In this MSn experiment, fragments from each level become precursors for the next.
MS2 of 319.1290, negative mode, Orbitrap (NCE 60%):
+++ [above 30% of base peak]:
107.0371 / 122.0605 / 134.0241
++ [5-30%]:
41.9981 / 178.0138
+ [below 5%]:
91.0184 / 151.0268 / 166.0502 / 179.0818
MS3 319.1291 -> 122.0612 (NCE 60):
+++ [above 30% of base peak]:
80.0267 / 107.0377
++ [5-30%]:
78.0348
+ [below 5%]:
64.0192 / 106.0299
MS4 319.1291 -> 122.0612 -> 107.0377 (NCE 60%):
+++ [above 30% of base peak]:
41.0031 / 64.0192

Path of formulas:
C16H19N2O5- -(C9H11NO4)-> C7H8NO- -(CH3)-> C6H5NO-
adduct	[M-H]-
formula	C16H20N2O5
smiles	COc1cc(NC(=O)CN2CCCCCC2=O)ccc1C(=O)O
